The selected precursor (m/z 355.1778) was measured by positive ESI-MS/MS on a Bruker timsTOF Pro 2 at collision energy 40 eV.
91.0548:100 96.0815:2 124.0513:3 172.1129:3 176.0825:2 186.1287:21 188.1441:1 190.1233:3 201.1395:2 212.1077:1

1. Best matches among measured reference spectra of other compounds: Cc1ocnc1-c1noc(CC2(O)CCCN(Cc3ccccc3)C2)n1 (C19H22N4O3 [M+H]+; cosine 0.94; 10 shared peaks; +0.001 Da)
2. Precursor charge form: [M+H]+
3. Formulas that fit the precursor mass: C13H24F2N4O5 (-2.7 ppm), C10H27N8O2PS (-2.8 ppm), C19H22N4O3 (+3.8 ppm); 51 CHNOPSFCl formulas within 10 ppm
4. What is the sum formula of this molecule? C19H22N4O3
5. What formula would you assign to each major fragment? 186.1287 C13H16N+; 91.0548 C7H7+
6. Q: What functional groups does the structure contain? alcohol; tertiary amine; benzene ring; piperidine
7. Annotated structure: Cc1nc(-c2noc(CC3(O)CCCN(Cc4ccccc4)C3)n2)co1
